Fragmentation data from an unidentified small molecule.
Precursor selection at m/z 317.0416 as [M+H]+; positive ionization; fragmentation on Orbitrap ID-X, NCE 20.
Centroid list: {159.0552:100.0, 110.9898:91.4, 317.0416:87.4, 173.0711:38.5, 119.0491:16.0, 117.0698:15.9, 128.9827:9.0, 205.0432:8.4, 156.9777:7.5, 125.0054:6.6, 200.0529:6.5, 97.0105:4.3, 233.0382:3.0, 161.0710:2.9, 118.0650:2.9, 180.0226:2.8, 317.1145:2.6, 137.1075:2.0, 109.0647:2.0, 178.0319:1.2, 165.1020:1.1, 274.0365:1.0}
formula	C15H12N2O2S2
smiles	c1cc(C)cc(-c2nnc(SCC(=O)c3cccs3)o2)c1
